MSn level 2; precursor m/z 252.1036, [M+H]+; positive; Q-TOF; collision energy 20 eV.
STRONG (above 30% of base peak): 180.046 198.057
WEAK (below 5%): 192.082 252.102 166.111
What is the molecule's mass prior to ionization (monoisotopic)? 251.0958. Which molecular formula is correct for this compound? C13H14FNO3. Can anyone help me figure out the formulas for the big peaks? 198.057 C9H9FNO3+, 192.082 C11H11FNO+, 180.046 C9H7FNO2+. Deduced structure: CC(=O)Nc1ccc(F)c(C(=O)OCC2CC2)c1.
